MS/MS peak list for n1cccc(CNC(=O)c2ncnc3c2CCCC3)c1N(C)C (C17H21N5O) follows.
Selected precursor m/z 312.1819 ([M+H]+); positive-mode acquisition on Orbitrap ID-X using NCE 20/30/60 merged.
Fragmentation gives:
- Major, >30%: 110.060, 123.091, 135.091
- Moderate, 5-30%: 92.049, 133.076, 190.097, 312.182
- Minor, <5%: 65.038, 79.054, 94.065, 106.065, 108.080, 118.065
